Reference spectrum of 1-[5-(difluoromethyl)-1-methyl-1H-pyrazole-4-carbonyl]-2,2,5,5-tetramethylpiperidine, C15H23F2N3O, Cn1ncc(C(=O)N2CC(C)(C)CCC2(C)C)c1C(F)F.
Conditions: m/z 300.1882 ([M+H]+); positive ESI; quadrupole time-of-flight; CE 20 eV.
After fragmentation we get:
- STRONG, over 30%: 300.189, 159.037, 280.182
- MEDIUM, 5 to 30%: 188.063, 176.064, 156.057
